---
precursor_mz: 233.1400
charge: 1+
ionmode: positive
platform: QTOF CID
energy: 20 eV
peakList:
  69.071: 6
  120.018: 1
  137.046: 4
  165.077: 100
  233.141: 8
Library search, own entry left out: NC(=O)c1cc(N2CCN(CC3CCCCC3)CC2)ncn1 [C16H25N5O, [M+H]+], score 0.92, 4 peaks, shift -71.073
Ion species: [M+H-H2O]+
Top-ranked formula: C12H18N4O2
Exercise: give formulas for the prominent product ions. 165.077 C7H9N4O+, 137.046 C5H5N4O+, 69.071 C5H9+
SMILES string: CCn1ncc2c(=O)n(CCC(C)(C)O)cnc21
Name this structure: 1-ethyl-5-(3-hydroxy-3-methylbutyl)-1H,4H,5H-pyrazolo[3,4-d]pyrimidin-4-one
